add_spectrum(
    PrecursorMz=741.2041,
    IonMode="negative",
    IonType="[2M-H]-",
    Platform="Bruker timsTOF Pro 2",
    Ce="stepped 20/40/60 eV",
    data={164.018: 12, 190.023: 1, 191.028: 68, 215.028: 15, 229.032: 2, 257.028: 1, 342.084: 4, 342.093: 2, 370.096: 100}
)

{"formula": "C17H17N5O3S", "precursor_ion": "C34H33N10O6S2-", "groups": "amide; phenol; benzene ring; thiazole", "smiles": "CC1(Cn2cc(C(=O)Nc3nc(-c4cccc(O)c4)cs3)nn2)COC1"}
